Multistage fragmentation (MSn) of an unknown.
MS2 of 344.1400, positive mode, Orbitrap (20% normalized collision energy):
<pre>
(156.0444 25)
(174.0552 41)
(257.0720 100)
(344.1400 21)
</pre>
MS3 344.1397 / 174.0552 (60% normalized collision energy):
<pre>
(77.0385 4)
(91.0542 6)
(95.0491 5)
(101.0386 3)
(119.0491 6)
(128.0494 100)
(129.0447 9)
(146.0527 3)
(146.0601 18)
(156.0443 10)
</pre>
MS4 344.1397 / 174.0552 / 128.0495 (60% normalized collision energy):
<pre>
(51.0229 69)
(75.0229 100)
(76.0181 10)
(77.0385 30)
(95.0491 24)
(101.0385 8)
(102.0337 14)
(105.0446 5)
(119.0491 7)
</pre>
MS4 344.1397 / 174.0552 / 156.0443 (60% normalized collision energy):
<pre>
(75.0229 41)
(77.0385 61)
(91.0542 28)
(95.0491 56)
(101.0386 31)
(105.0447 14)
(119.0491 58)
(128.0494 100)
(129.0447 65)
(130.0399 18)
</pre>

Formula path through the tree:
C18H19FN3O3+, minus C8H11FN2O gives C10H8NO2+, minus CH2O2 gives C9H6N+
C18H19FN3O3+, minus C8H11FN2O gives C10H8NO2+, minus H2O gives C10H6NO+
{"adduct": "[M+H]+", "formula": "C18H18FN3O3", "smiles": "Cc1ccc(NC(=O)c2ccc(F)cn2)cc1C(=O)N1CCOCC1"}
